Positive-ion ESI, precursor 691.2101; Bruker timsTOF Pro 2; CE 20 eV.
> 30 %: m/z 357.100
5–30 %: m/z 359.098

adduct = [2M+Na]+
neutral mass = 334.1100
formula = C15H18N4O3S
fragments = 357.100 C15H18N4NaO3S+
